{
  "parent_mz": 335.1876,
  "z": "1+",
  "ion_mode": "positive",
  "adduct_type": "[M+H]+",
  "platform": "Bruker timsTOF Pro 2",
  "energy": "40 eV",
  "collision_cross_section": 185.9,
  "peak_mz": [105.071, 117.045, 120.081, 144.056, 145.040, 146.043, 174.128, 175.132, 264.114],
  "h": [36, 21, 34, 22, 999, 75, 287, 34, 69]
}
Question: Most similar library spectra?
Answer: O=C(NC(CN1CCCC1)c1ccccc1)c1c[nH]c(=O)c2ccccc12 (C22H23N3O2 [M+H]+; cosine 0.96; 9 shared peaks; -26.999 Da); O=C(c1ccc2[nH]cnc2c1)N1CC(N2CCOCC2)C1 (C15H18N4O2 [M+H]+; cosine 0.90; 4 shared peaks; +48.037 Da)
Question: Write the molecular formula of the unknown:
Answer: C20H22N4O
Question: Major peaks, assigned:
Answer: 264.114 C16H14N3O+; 174.128 C12H16N+; 145.040 C8H5N2O+
Question: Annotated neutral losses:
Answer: C4H9N (pyrrolidine) to 264.114
Question: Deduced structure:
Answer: O=C(NC(CN1CCCC1)c1ccccc1)c1c[nH]c2ncccc12
